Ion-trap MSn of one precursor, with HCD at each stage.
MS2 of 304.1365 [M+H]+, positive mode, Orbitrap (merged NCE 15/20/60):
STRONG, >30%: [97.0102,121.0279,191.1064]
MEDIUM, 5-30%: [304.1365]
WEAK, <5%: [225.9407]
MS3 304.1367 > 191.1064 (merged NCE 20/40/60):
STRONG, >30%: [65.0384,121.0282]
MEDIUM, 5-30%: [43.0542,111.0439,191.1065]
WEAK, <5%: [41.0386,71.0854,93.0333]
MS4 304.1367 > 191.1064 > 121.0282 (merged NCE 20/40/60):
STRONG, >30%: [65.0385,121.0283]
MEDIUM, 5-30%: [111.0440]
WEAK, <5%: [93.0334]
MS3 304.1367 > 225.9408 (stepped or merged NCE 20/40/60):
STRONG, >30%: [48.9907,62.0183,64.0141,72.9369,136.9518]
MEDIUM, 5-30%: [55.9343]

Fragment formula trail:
C17H22NO2S+ -(C5H7NS)-> C12H15O2+ -(C5H10)-> C7H5O2+
formula	C17H21NO2S
smiles	CC(C)CCOc1ccc(C(=O)NCc2cccs2)cc1
